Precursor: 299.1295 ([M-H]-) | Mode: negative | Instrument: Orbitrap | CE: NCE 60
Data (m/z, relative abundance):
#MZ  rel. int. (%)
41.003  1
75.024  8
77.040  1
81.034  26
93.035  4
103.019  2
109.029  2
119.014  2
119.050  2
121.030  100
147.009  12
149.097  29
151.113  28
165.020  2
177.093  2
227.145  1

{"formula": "C18H20O4", "smiles": "O=C(O)c1ccccc1C(=O)OC1CC2CC1C1CCCC21"}
